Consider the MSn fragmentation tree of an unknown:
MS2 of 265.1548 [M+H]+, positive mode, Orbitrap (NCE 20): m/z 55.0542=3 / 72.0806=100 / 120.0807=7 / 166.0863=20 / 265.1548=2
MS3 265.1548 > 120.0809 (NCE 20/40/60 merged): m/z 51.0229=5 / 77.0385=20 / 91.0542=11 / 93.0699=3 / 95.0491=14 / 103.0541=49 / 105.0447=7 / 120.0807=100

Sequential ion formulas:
C14H21N2O3+ -(C6H11NO3)-> C8H10N+
- Formula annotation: C14H20N2O3
- Which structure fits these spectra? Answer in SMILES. CC(C)C(N)C(=O)NC(Cc1ccccc1)C(=O)O
- Name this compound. H-val-phe-oh
